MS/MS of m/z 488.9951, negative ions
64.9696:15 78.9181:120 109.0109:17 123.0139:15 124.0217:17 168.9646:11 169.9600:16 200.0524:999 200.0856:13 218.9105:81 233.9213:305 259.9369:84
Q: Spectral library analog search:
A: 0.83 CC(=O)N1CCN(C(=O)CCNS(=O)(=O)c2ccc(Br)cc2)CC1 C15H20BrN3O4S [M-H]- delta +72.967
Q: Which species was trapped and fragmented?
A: [M-H]-
Q: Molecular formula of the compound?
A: C21H19BrN2O3S2
Q: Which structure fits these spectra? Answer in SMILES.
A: CC(NS(=O)(=O)c1ccc(Br)cc1)C(=O)Nc1ccccc1Sc1ccccc1
Q: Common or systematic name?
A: 2-{[(4-bromophenyl)sulfonyl]amino}-N-[2-(phenylsulfanyl)phenyl]propanamide
Q: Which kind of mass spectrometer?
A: Orbitrap ID-X
Q: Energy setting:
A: NCE 45%
